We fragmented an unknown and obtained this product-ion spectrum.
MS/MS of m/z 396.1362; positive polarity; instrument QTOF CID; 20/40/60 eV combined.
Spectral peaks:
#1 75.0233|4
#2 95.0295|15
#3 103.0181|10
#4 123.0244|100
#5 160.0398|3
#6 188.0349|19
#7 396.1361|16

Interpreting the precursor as [M+H]+ gives M = 396.1362 - 1.0073, i.e. 395.1289 Da.
A 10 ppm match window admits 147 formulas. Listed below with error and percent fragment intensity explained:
C14H18FN9O2S +0.3 ppm, 100%
C18H19F2N3O5 -0.9 ppm, 100%
C21H18FN3O4 +2.0 ppm, 100%
Tie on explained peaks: C21H18FN3O4 vs C18H19F2N3O5. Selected C21H18FN3O4 at +2.0 ppm, RDBE 14.
My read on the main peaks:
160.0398 C9H6NO2+, loss of C12H13FN2O2
123.0244 C7H4FO+, loss of C14H15N3O3
103.0181 C7H3O+, loss of C14H16FN3O3
95.0295 C6H4F+, loss of C15H15N3O4
75.0233 C6H3+, loss of C15H16FN3O4
Identified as CN1C(=O)c2ccc(C(=O)N3CCN(C(=O)c4ccccc4F)CC3)cc2C1=O (molecular formula C21H18FN3O4).
